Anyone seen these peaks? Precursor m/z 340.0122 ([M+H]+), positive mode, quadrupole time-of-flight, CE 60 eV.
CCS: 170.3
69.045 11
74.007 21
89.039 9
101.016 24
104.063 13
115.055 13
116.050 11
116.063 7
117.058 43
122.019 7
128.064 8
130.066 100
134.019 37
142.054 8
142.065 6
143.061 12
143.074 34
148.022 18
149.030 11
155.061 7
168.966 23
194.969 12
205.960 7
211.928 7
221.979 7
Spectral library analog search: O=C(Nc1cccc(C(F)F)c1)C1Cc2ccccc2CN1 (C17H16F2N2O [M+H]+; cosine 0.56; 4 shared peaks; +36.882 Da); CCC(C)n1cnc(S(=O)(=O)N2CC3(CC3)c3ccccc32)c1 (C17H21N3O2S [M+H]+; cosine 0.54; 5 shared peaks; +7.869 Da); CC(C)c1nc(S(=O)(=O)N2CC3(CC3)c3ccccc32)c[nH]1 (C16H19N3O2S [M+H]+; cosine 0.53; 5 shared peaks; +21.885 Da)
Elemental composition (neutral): C13H14BrN3OS
State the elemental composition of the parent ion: C13H15BrN3OS+
Key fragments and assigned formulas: 168.966 C7H6Br+, 143.074 C10H9N+, 130.066 C9H8N+, 115.055 C9H7+, 101.016 C3H5N2S+
Proposed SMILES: Cc1nsc(N2CCOC(c3cccc(Br)c3)C2)n1
